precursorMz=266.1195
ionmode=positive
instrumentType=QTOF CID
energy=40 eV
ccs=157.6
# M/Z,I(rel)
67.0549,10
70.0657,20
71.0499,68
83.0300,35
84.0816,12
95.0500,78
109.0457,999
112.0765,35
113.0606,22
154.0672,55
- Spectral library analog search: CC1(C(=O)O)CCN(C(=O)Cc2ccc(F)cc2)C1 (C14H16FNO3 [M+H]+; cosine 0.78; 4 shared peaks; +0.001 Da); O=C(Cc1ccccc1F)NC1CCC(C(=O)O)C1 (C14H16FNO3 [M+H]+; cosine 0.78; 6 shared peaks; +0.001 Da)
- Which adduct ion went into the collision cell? [M+H]+
- Which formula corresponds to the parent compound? C14H16FNO3
- Annotated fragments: 154.0672 C8H9FNO+, 112.0765 C6H10NO+, 109.0457 C7H6F+, 71.0499 C4H7O+
- Which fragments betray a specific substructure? 109.0457 = fluorobenzyl
- Degree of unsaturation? 7
- Which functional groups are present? carboxylic acid; amide; benzene ring; aryl fluoride
- So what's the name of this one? 3-cyclopropyl-3-[2-(3-fluorophenyl)acetamido]propanoic acid
- Can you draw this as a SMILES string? O=C(O)CC(NC(=O)Cc1cccc(F)c1)C1CC1
